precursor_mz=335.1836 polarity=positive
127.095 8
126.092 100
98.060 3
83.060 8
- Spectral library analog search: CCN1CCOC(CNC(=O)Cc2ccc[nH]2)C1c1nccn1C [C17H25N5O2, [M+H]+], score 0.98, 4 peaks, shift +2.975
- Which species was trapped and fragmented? [M+H]+
- Which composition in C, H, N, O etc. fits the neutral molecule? C15H22N6O3
- PRECURSOR_FORMULA: C15H23N6O3+
- Top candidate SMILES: c1cnc(C2C(CNC(=O)c3nonc3C)OCCN2CC)n1C
- Instrument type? Bruker timsTOF Pro 2
- CE: 40 eV
- CCS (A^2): 176.5
